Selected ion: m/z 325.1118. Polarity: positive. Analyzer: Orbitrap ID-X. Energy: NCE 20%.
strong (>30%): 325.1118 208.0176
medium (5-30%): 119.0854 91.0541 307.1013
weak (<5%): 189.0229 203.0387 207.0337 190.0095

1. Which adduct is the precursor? [M+H]+
2. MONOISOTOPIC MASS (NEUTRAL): 324.1045
3. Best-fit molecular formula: C17H16N4OS
4. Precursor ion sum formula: C17H17N4OS+
5. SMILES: O=C(NCCCc1ccccc1)c1csc(-c2cnccn2)n1
